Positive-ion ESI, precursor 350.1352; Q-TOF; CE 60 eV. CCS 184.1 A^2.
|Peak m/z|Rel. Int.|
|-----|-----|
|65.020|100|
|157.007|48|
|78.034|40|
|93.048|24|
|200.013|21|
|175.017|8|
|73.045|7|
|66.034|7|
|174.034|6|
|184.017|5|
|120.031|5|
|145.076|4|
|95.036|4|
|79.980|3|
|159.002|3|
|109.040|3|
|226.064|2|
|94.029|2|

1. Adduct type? [M+H]+
2. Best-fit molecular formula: C14H21F2N3O3S
3. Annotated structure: CC(C)(C)NS(=O)(=O)c1ccc(NC(=O)C(C)(C)C(F)F)nc1
